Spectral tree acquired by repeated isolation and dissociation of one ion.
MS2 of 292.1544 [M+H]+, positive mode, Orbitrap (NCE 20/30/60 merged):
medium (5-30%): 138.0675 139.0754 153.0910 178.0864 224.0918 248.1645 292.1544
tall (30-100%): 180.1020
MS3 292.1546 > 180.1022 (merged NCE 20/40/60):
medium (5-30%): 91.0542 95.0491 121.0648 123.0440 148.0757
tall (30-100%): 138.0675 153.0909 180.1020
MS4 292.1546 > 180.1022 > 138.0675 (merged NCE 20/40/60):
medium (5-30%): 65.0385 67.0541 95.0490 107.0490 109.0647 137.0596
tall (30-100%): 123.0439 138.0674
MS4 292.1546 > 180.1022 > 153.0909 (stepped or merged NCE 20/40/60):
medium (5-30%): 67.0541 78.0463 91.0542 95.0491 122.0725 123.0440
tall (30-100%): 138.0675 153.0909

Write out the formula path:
C16H22NO4+ -(C6H8O2)-> C10H14NO2+ -(C2H4N)-> C8H10O2+
C16H22NO4+ -(C6H8O2)-> C10H14NO2+ -(CHN)-> C9H13O2+
Empirical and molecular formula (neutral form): C16H21NO4. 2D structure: COc1cc(OC)cc(C(C(=O)O)N2CC=C(C)CC2)c1.
